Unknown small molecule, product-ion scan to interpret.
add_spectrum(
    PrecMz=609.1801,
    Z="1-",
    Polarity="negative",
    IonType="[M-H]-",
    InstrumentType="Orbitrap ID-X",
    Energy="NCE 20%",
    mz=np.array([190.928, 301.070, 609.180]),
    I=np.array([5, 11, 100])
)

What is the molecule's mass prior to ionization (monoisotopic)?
610.1898
Assign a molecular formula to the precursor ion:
C28H33O15-
Top-ranked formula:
C28H34O15
How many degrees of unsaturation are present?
12
What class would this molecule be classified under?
Flavonoid glycosides
How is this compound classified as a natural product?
Shikimates and Phenylpropanoids; Flavonoids; Flavanones
Key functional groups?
ketone; phenol; alcohol; methoxy; glycoside; benzene ring
Compound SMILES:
COc1ccc(C2CC(=O)c3c(O)cc(OC4OC(CO)C(O)C(O)C4OC4OC(C)C(O)C(O)C4O)cc3O2)cc1O
What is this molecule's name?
Neohesperidin
